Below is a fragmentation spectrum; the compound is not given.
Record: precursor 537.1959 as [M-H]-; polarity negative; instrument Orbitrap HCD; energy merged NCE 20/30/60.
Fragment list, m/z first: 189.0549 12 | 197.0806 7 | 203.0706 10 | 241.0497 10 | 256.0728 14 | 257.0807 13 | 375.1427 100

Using [M-H]-, the arithmetic 537.1959 + 1.0073 gives 538.2032 Da for M.
Mass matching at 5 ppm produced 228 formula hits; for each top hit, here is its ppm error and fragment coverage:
C23H34N6O5S2 -0.1 ppm, 100%
C28H28F2N4O5 +0.7 ppm, 100%
C26H34O12 -3.4 ppm, 100%
Parsimony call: C26H34O12 (-3.4 ppm, RDBE 10) beats C23H34N6O5S2, which covers the fragments equally but needs more heteroatom kinds.
Fragments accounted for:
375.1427 C20H23O7-, loss of an anhydrohexose (C6H10O5)
257.0807 C15H13O4-, loss of C11H20O8
256.0728 C15H12O4-, loss of C11H21O8
203.0706 C12H11O3-, loss of C14H22O9
197.0806 C10H13O4-, loss of C16H20O8
189.0549 C11H9O3-, loss of C15H24O9
Portions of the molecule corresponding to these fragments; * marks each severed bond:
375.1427 *Oc1ccc(C2c3cc(O)c(OC)cc3CC(O)(CO)C2CO)cc1OC
197.0806 *c1cc(O)c(OC)cc1CC(*)(O)CO
Solution: (+)-Cycloolivil glucoside (C26H34O12), SMILES COc1cc2c(cc1O)C(c1ccc(OC3OC(CO)C(O)C(O)C3O)c(OC)c1)C(CO)C(O)(CO)C2.
Natural-product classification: Shikimates and Phenylpropanoids; Lignans
Reported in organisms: Stereospermum cylindricum
